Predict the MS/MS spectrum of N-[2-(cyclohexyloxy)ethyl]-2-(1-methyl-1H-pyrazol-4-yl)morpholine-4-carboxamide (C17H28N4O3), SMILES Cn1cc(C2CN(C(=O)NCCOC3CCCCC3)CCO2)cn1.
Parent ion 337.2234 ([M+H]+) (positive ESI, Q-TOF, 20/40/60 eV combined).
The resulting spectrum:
**over 30%** 168.1139 [C8H14N3O+]	255.1459 [C11H19N4O3+]	237.1354 [C11H17N4O2+]
**5 to 30%** 337.2242 [C17H29N4O3+]	123.0797 [C8H11O+]	125.0716 [C6H9N2O+]	173.0929 [C7H13N2O3+]	95.0610 [C5H7N2+]	109.0761 [C6H9N2+]	194.0932 [C9H12N3O2+]	166.0981 [C8H12N3O+]
**up to 5%** 113.0716 [C5H9N2O+]
Ion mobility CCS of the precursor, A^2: 187.2
